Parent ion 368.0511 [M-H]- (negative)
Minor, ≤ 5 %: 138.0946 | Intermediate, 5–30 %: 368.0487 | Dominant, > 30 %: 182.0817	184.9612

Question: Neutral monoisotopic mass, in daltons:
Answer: 369.0576
Question: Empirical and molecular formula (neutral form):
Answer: C16H20BrNO4
Question: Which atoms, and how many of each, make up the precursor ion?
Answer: C16H19BrNO4-
Question: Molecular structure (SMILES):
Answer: C(=O)(CCOc1ccc(C)cc1Br)N1CCC(C(=O)O)CC1
Question: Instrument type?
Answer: Bruker timsTOF Pro 2
Question: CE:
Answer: 20 eV
Question: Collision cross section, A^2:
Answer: 194.3
